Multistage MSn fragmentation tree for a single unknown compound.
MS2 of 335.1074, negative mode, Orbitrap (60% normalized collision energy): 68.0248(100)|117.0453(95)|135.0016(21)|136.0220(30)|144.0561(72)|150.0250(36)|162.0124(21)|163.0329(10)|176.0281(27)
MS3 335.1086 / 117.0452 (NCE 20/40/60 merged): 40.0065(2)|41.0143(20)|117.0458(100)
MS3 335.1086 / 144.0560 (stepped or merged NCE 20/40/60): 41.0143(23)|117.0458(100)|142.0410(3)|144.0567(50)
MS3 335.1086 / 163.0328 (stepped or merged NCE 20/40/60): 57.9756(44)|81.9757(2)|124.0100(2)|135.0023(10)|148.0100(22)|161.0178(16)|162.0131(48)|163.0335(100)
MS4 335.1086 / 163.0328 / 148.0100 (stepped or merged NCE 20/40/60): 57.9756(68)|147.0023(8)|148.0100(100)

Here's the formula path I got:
C17H15N6S-, minus C9H9N3S gives C8H6N3-
C17H15N6S-, minus C9H8N4 gives C8H7N2S-, minus CH3 gives C7H4N2S-
Adduct: [M-H]-
Formula: C17H16N6S
Smiles: CCc1cc2c(NCc3ccc(-n4cncn4)cc3)ncnc2s1
